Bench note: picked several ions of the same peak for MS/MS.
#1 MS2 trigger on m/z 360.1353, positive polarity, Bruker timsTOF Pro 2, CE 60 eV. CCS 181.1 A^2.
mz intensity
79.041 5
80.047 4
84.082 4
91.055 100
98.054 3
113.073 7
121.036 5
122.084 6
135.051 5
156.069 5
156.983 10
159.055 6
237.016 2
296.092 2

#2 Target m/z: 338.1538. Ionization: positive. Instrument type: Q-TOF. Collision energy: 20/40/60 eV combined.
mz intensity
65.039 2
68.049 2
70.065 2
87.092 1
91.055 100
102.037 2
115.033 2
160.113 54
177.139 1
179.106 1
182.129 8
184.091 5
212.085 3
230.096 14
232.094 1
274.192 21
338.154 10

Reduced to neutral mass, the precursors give 337.1461 from 360.1353 as [M+Na]+; 337.1465 from 338.1538 as [M+H]+.
{"formula": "C16H23N3O3S", "fragments": "from the [M+Na]+ precursor, 135.051 C5H8N2NaO+, 122.084 C7H10N2+, 121.036 C4H6N2NaO+, 91.055 C7H7+, 80.047 C3H7NNa+", "smiles": "O=C(C1CCCN1S(=O)(=O)Cc1ccccc1)N1CCNCC1"}
